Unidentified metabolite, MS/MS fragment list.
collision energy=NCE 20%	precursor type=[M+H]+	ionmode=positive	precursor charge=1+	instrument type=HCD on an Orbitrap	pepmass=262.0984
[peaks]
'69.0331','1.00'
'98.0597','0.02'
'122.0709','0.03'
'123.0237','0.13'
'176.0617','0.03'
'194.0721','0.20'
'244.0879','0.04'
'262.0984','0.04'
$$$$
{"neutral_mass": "261.0914", "fragments": "244.0879 C13H11FN3O+; 194.0721 C9H9FN3O+; 122.0709 C6H8N3+; 69.0331 C4H5O+", "formula": "C13H12FN3O2", "smiles": "O=C(NCc1noc(-c2ccc(F)cc2)n1)C1CC1"}
